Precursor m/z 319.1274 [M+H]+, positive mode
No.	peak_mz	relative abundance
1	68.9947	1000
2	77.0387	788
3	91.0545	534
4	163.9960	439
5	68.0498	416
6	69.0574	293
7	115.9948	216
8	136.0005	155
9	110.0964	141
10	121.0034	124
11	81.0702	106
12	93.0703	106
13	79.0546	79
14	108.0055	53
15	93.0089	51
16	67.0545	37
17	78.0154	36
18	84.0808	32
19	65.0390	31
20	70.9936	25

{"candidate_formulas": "C9H15FN8O4 (+0.3 ppm), C9H23FN4O3S2 (+1.8 ppm), C14H17F3N2O3 (+3.1 ppm), C14H20F2N2O2S (-3.9 ppm), C10H24FN2O4PS (+7.2 ppm); 57 CHNOPSFCl formulas within 10 ppm", "formula": "C14H17F3N2O3", "fragments": "163.9960 C5HF3NO2+; 91.0545 C7H7+; 77.0387 C6H5+; 68.9947 CF3+; 68.0498 C4H6N+", "smiles": "CCOC1CC2(CCN(C(=O)c3conc3C(F)(F)F)C2)C1", "name": "2-ethoxy-6-[3-(trifluoromethyl)-1,2-oxazole-4-carbonyl]-6-azaspiro[3.4]octane", "instrument": "Bruker timsTOF Pro 2", "collision_energy": "60 eV", "ccs": "169.3"}
